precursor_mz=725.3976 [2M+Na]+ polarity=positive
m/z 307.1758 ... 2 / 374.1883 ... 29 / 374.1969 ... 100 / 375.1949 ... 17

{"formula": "C20H25N5O", "instrument": "Bruker timsTOF Pro 2", "collision_energy": "20 eV"}
